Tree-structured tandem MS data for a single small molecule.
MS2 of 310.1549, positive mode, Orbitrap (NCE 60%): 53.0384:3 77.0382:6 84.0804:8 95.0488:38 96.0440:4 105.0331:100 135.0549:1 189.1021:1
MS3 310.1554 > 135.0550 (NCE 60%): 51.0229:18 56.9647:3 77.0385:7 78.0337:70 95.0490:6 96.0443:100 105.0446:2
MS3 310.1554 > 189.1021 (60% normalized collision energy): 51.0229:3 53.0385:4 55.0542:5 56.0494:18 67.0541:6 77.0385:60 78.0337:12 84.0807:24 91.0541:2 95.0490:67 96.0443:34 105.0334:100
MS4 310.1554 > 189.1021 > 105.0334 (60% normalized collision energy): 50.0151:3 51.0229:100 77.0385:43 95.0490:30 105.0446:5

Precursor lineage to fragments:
C18H20N3O2+ -(C11H13NO)-> C7H7N2O+
C18H20N3O2+ -(C7H7NO)-> C11H13N2O+ -(C4H8N2)-> C7H5O+
{"adduct": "[M+H]+", "formula": "C18H19N3O2", "smiles": "O=C(NC1CCCN(C(=O)c2ccccc2)C1)c1ccccn1"}
